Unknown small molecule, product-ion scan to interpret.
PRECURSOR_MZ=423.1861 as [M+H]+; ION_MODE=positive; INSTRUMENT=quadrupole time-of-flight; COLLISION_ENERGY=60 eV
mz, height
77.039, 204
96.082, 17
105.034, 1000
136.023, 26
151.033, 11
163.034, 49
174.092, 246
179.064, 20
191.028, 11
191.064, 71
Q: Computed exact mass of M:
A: 422.1776
Q: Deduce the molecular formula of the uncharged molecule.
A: C23H26N4O2S
Q: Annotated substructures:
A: amide; tertiary amine; benzene ring; piperidine; thiazole
Q: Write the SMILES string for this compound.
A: O=C(NC1CCN(CC(=O)N(CC)c2nc3ccccc3s2)CC1)c1ccccc1
